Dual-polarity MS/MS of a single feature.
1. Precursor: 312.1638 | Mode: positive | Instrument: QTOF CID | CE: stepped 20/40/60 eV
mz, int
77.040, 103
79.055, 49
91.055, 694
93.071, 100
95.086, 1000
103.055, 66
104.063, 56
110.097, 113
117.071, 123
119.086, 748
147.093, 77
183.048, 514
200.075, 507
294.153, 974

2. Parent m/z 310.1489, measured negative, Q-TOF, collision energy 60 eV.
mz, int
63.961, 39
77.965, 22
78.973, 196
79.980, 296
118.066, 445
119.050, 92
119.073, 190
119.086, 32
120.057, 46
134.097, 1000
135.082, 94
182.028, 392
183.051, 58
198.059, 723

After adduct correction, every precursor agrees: 311.1565 from 312.1638 as [M+H]+, 311.1562 from 310.1489 as [M-H]-.
Question: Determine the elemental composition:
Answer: C16H25NO3S
Question: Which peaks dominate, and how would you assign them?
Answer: from the [M+H]+ precursor, 294.153 C16H24NO2S+; 183.048 C9H11O2S+; 119.086 C9H11+; 95.086 C7H11+; 91.055 C7H7+
Question: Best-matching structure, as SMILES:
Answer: CC(C)c1cccc(S(=O)(=O)NC2CCCC2(C)CO)c1
